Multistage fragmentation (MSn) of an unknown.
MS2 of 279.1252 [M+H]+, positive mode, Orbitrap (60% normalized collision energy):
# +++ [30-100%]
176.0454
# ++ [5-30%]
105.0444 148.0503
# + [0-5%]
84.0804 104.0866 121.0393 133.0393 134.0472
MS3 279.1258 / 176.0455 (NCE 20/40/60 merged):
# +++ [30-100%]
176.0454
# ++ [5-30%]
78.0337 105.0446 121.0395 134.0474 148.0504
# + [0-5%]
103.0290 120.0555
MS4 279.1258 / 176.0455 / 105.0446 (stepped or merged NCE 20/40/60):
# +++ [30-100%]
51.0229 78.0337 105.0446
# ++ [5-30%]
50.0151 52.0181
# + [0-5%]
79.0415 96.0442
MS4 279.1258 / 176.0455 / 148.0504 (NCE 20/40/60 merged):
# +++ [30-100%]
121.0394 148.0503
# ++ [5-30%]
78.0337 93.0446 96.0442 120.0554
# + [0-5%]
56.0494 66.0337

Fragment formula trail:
C13H16FN4O2+, minus C5H10FN gives C8H6N3O2+, minus C2HNO2 gives C6H5N2+
C13H16FN4O2+, minus C5H10FN gives C8H6N3O2+, minus CO gives C7H6N3O+
formula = C13H15FN4O2
smiles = O=C1NCc2cc(NC(=O)N3CCCC(F)C3)cnc21
